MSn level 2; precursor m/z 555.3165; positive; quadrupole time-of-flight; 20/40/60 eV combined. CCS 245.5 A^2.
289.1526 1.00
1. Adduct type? [2M+Na]+
2. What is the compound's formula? C14H22N2O3
3. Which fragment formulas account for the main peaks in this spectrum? 289.1526 C14H22N2NaO3+
4. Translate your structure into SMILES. CN(C(=O)c1cc(C(C)(C)C)on1)C1CCCC1O
